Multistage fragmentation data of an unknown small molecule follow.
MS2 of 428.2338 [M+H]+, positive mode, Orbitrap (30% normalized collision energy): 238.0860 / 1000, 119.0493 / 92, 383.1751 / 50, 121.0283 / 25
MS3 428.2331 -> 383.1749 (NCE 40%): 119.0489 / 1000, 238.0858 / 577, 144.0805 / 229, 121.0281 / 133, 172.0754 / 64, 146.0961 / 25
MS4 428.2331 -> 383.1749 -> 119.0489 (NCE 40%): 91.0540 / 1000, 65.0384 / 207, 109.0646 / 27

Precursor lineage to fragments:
C27H30N3O2+ -(C2H7N)-> C25H23N2O2+ -(C17H16N2O)-> C8H7O+
Top-ranked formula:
C27H29N3O2
In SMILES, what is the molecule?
Cc1ccccc1C(=O)Nc1ccc(C(=O)N2CCCC(N(C)C)c3ccccc32)cc1
Name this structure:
Mozavaptan
